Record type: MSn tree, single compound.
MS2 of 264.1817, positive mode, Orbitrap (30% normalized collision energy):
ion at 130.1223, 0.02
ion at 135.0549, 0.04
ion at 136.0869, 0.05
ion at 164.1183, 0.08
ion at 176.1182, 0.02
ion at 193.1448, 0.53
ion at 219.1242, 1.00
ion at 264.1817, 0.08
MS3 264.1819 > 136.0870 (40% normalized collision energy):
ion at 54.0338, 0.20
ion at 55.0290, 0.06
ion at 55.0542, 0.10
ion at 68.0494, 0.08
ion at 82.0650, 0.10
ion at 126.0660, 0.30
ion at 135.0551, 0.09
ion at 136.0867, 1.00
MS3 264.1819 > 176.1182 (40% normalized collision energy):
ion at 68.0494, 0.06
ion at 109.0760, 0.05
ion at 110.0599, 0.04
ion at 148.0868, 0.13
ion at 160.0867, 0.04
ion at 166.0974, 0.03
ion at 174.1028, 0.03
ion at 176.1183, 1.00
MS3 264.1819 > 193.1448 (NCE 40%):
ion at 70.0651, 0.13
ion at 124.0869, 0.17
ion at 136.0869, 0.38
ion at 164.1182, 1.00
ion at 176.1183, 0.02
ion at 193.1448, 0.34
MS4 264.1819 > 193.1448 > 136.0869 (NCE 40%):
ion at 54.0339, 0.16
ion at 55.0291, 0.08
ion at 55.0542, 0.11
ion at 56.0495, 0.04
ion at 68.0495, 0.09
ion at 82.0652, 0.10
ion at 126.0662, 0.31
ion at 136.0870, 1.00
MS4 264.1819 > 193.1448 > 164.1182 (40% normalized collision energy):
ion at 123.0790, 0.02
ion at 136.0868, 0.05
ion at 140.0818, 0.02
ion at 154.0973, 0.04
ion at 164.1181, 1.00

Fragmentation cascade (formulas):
C13H22N5O+ -(C6H12N2O)-> C7H10N3+
C13H22N5O+ -(C3H8N2O)-> C10H14N3+
C13H22N5O+ -(C3H5NO)-> C10H17N4+ -(C3H7N)-> C7H10N3+
C13H22N5O+ -(C3H5NO)-> C10H17N4+ -(CH3N)-> C9H14N3+
{"adduct": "[M+H]+", "formula": "C13H21N5O", "smiles": "C1C(c2nnc3n2CCC3)CCCN1C(=O)NCC"}
